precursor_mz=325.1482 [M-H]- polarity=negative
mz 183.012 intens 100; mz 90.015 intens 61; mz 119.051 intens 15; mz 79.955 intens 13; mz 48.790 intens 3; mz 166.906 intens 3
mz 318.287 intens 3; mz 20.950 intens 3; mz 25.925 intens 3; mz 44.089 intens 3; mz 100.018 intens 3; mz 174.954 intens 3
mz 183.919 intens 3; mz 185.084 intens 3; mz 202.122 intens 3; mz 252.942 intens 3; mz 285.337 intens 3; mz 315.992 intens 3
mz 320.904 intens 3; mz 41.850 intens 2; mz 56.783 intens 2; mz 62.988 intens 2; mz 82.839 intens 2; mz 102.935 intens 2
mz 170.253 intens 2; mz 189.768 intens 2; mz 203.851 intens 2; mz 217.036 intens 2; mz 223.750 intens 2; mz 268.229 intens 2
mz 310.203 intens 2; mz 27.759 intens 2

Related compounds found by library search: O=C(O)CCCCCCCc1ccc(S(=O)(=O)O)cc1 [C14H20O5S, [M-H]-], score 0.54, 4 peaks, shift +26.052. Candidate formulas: C15H20F2N4O2 (+0.1 ppm), C15H28F2OS2 (+1.6 ppm), C8H20F2N10S (-2.0 ppm), C15H29ClFO2P (-7.0 ppm), C13H22N6O2S (+9.1 ppm); 39 CHNOPSFCl formulas within 10 ppm. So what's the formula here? C15H20F2N4O2. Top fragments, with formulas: 119.051 C8H7O-. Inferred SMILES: c1ccc(C(CNC(=O)c2ccnn2C(F)F)N(CC)CC)o1. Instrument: Bruker timsTOF Pro 2. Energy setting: 60 eV. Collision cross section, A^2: 195.6.
